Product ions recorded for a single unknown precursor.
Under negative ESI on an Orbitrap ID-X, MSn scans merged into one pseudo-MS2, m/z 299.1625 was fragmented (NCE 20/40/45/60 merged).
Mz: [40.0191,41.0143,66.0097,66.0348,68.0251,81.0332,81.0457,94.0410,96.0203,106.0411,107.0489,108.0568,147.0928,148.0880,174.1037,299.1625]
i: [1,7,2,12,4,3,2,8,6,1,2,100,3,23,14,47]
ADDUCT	[M-H]-
FORMULA	C15H20N6O
SMILES	Cc1cc(NCC2CCC(c3ncn[nH]3)O2)nc(C2CC2)n1
